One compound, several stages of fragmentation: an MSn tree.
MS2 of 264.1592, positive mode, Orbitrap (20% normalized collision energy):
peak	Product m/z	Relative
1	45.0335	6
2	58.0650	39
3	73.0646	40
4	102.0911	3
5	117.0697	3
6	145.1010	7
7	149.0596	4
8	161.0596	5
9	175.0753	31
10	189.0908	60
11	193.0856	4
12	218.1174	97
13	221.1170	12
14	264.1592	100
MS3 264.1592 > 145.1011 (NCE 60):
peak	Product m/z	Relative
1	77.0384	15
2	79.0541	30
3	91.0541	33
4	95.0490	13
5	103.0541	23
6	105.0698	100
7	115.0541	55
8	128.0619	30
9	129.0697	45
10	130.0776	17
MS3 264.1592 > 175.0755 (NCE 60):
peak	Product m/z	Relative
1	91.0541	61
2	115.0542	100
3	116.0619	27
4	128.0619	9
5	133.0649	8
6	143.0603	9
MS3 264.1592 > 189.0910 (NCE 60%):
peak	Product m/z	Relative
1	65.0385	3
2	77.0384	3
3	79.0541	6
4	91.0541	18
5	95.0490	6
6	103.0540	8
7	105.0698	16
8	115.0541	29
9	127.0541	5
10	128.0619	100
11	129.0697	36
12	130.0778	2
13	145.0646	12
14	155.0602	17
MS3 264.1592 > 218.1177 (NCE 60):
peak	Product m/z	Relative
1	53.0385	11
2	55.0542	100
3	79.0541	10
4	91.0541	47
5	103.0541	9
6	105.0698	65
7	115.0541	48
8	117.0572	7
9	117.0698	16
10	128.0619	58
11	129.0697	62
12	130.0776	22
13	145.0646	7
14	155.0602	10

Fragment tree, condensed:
C15H22NO3+ -(C4H9NO3)-> C11H13+
C15H22NO3+ -(C4H11NO)-> C11H11O2+
C15H22NO3+ -(C3H9NO)-> C12H13O2+
C15H22NO3+ -(C2H6O)-> C13H16NO2+
How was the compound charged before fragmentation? [M+H]+. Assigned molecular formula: C15H21NO3. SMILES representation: O=C(OC)c1ccc(C2CC(OCC)CCN2)cc1.
